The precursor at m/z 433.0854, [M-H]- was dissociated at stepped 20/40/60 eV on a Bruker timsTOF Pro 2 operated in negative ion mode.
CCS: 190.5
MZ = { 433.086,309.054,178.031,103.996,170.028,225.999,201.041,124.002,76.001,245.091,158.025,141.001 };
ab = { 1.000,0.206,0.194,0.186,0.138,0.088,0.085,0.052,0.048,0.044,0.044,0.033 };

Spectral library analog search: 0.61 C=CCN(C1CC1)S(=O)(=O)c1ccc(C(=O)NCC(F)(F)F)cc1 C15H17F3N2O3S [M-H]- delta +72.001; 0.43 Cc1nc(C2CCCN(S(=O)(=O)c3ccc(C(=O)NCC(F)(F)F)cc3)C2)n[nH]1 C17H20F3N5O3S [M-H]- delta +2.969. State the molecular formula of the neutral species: C18H18F4N2O4S. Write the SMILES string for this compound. COc1ccc(CN(C)S(=O)(=O)c2ccc(C(=O)NCC(F)(F)F)cc2)cc1F.
